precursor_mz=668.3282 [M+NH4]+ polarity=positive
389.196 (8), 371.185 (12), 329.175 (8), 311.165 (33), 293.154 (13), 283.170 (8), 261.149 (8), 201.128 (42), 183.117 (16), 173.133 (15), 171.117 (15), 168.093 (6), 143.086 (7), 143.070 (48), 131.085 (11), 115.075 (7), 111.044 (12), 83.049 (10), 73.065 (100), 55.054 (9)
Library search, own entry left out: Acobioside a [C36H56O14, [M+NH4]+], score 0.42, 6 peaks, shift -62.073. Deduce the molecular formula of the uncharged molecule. C33H46O13. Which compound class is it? Pentacarboxylic acids and derivatives. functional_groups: ester, epoxide. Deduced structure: CCC(C)(OC(C)=O)C(=O)OC1C(OC(C)=O)CC2C(C)(C3CC4C=COC4O3)C(C)CC(OC(C)=O)C2(COC(C)=O)C12CO2. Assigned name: Clerodendrin b acetate. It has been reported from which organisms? Volkameria inermis. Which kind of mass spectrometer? Orbitrap ID-X. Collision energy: merged NCE 20/30/60.
